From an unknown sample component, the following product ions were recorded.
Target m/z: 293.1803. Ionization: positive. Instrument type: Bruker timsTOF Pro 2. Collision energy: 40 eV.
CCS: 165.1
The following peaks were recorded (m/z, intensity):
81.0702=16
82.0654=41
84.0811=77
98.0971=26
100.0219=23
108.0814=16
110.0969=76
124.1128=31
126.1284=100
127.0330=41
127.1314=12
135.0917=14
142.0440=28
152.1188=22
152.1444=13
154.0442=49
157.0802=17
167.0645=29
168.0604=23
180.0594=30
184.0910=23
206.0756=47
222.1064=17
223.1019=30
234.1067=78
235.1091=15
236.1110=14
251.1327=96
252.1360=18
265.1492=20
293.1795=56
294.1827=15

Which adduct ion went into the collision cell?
[M+H]+
What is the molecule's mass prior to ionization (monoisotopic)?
292.1722
Formula:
C15H24N4S
Suggested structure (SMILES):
CC(C)N1C2CCC1CN(c1nc(C3CC3)ns1)CC2
Compound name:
3-(3-cyclopropyl-1,2,4-thiadiazol-5-yl)-9-(propan-2-yl)-3,9-diazabicyclo[4.2.1]nonane
